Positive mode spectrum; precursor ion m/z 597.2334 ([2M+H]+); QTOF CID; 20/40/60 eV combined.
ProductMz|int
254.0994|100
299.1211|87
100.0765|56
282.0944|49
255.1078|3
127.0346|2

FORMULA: C14H16F2N2O3
FRAGMENTS: 100.0765 C5H10NO+
NAME: (2S,4S)-1-[2-(2,4-difluorophenyl)acetyl]-4-methoxypyrrolidine-2-carboxamide
SMILES: COC1CC(C(N)=O)N(C(=O)Cc2ccc(F)cc2F)C1
